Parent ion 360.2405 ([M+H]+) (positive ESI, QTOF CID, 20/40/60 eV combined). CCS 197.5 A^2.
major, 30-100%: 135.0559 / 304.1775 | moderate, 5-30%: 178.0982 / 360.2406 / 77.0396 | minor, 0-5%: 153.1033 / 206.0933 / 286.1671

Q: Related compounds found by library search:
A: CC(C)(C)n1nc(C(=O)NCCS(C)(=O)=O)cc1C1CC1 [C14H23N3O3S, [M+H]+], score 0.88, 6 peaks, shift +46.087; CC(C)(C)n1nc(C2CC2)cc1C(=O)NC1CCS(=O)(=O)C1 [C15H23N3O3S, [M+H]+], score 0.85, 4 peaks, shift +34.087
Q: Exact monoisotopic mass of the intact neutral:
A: 359.2321
Q: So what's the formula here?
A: C19H29N5O2
Q: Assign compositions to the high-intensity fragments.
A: 304.1775 C15H22N5O2+, 178.0982 C9H12N3O+, 153.1033 C8H13N2O+, 135.0559 C7H7N2O+
Q: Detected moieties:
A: amide, pyrazole
Q: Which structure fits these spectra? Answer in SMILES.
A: CC(NC(=O)c1cc(C2CC2)n(C(C)(C)C)n1)c1nc(C(C)(C)C)no1
Q: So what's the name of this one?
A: 1-tert-butyl-N-[1-(3-tert-butyl-1,2,4-oxadiazol-5-yl)ethyl]-5-cyclopropyl-1H-pyrazole-3-carboxamide
